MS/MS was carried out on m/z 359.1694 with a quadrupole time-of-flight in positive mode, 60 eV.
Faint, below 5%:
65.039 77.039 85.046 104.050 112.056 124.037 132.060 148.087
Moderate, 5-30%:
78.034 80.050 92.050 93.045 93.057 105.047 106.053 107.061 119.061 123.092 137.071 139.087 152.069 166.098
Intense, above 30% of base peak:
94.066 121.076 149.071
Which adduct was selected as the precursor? [M+H]+. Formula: C16H21F3N4O2. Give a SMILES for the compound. CC(=O)N1CC(NC(=O)c2cnccc2N(C)C)CCC1C(F)(F)F. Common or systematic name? N-[1-acetyl-6-(trifluoromethyl)piperidin-3-yl]-4-(dimethylamino)pyridine-3-carboxamide.
